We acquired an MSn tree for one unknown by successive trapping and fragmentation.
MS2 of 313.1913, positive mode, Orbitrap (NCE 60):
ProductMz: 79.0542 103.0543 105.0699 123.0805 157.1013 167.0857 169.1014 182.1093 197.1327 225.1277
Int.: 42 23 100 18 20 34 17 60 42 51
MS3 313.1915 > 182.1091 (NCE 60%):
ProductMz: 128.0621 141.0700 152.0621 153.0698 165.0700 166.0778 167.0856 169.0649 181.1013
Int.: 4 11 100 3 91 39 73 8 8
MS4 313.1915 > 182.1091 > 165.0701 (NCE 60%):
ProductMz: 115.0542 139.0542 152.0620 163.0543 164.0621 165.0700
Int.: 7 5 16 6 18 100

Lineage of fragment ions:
C19H25N2O2+ -(C5H11N2O2)-> C14H14+ -(CH5)-> C13H9+
Q: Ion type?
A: [M+H]+
Q: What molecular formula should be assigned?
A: C19H24N2O2
Q: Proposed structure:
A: Cc1cc(C)cc(Oc2ccc(CNC(=O)C(C)N)cc2C)c1
